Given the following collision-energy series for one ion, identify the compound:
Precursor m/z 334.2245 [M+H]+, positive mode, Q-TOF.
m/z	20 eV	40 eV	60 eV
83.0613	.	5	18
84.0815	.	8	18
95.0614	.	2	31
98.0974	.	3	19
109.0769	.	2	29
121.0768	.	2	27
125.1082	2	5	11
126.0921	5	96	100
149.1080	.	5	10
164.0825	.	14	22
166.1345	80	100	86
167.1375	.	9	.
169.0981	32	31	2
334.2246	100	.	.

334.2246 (C17H28N5O2+) is most intense at low collision energy but is overtaken by 126.0921 (C7H12NO+) at high collision energy.
Annotate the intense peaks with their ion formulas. 169.0981 C8H13N2O2+, 166.1345 C9H16N3+, 164.0825 C8H10N3O+, 149.1080 C9H13N2+, 126.0921 C7H12NO+, 125.1082 C7H13N2+, 121.0768 C7H9N2+, 109.0769 C6H9N2+. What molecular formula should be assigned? C17H27N5O2. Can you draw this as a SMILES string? c1ncc(C2CCN(C(=O)NC(C)CN3CCCC3=O)CC2)n1C. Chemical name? 4-(1-methyl-1H-imidazol-5-yl)-N-[1-(2-oxopyrrolidin-1-yl)propan-2-yl]piperidine-1-carboxamide.
